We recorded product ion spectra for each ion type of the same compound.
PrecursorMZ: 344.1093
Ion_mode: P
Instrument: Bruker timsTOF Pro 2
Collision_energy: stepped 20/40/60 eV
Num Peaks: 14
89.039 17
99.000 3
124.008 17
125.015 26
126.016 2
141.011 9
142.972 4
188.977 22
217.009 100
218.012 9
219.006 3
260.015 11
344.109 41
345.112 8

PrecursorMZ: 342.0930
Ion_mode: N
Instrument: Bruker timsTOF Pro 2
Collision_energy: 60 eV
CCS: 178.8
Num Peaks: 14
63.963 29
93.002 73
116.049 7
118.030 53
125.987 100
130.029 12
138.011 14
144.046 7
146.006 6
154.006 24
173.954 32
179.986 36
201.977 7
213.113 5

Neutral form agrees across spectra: 343.1020 from 344.1093 as [M+H]+; 343.1003 from 342.0930 as [M-H]-.
Question: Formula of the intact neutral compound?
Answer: C16H22ClNO3S
Question: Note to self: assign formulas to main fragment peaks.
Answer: from the [M-H]- precursor, 173.954 C6H3ClO2S-; 138.011 C7H5ClN-; 130.029 C8H4NO-; 93.002 C2H5O2S-; 63.963 O2S-
Question: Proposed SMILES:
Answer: C(NC(=O)C1(CCC)CC1)c1cc(Cl)cc(S(=O)(=O)CC)c1
